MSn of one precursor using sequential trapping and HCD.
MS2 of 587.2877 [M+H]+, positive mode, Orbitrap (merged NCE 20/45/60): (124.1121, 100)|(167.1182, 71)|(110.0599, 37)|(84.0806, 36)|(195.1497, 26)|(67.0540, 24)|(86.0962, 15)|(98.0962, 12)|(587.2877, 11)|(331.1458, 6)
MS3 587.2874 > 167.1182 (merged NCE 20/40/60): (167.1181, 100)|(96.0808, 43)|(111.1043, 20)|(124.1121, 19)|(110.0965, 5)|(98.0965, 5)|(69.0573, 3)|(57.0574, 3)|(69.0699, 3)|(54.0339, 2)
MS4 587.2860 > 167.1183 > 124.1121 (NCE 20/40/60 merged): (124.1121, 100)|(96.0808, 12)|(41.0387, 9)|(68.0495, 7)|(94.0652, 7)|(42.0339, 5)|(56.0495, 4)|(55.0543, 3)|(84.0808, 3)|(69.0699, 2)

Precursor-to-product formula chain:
C33H39N4O6+ -(C24H24N2O5)-> C9H15N2O+ -(CHNO)-> C8H14N+
Molecular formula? C33H38N4O6. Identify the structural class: Alkaloids and derivatives / Camptothecins. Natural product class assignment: Alkaloids; Tryptophan alkaloids; Pyrroloquinoline alkaloids. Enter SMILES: CCc1c2c(nc3ccc(OC(=O)N4CCC(N5CCCCC5)CC4)cc13)-c1cc3c(c(=O)n1C2)COC(=O)C3(O)CC. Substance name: irinotecan.
